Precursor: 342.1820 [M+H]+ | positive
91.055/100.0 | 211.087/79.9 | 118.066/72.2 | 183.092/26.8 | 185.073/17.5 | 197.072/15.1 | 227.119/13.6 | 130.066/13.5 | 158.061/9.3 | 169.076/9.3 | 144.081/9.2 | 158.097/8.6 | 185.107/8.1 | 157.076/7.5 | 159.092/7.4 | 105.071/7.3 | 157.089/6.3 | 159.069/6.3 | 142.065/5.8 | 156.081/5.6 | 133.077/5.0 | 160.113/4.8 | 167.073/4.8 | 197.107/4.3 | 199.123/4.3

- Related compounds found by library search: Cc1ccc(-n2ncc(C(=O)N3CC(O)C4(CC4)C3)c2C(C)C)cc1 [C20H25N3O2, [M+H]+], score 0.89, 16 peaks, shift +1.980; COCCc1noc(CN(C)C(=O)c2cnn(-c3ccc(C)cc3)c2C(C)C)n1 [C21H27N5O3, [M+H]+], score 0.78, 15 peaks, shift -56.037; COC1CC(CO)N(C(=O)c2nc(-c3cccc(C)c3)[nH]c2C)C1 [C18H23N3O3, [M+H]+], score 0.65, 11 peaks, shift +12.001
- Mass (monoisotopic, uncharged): 341.1739
- Formula: C19H23N3O3
- Annotate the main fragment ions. 211.087 C13H11N2O+, 183.092 C12H11N2+, 91.055 C7H7+
- Proposed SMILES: C1CN(C(=O)c2cnn(-c3ccc(C)cc3)c2C(C)C)CC1C(=O)O
- Instrument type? Bruker timsTOF Pro 2
- Energy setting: 60 eV
- Collision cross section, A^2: 184.9
